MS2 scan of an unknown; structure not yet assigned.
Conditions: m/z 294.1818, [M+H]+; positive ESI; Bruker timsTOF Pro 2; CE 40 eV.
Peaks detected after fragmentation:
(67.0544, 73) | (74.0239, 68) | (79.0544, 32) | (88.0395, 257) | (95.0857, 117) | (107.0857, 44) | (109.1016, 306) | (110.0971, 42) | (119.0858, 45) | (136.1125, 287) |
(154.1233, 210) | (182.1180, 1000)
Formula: C15H23N3O3
Smiles: CCCc1noc(CN2C(C(=O)O)CC3CCCCC32)n1
